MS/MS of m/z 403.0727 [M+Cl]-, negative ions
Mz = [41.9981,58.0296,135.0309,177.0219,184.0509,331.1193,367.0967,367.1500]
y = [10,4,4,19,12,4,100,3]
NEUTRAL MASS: 368.1040
CANDIDATE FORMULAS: C10H21N6O5PS (+0.3 ppm), C11H20F4N2O5S (+1.1 ppm), C19H17ClN4O2 (-1.9 ppm), C20H12N6O2 (+3.1 ppm), C20H20N2OS2 (+4.3 ppm); 70 CHNOPSFCl formulas within 5 ppm
FORMULA: C19H17ClN4O2
NEUTRAL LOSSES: ClH (hydrogen chloride) to 367.0967
RDBE: 13
SMILES: NC(=O)CC(NC(=O)c1cn[nH]c1-c1ccccc1Cl)c1ccccc1
INSTRUMENT: Orbitrap ID-X
COLLISION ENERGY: merged NCE 15/20/60
